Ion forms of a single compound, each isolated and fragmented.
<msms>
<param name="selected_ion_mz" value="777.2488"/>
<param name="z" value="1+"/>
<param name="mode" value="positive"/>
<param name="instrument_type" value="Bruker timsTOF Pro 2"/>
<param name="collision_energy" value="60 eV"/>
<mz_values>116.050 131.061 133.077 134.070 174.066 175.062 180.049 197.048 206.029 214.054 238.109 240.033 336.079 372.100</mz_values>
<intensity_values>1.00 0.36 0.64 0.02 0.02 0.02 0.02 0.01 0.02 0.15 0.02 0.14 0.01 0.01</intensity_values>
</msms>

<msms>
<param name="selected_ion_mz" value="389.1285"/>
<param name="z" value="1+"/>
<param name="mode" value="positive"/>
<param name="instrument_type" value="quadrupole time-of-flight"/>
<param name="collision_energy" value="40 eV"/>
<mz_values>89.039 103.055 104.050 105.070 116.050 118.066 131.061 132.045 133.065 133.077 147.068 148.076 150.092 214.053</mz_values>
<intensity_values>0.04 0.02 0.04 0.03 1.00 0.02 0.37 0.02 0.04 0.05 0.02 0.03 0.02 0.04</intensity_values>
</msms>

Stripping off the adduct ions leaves 388.1208 from 777.2488 as [2M+H]+, 388.1212 from 389.1285 as [M+H]+.
FORMULA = C18H20N4O4S
FRAGMENTS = from the [M+H]+ precursor, 214.053 C9H12NO3S+, 133.077 C8H9N2+, 133.065 C9H9O+, 131.061 C8H7N2+, 116.050 C8H6N+
SMILES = COc1ccc(CCNC(=O)NCc2ccc(C#N)cc2)cc1S(N)(=O)=O
NAME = 1-[(4-cyanophenyl)methyl]-3-[2-(4-methoxy-3-sulfamoylphenyl)ethyl]urea
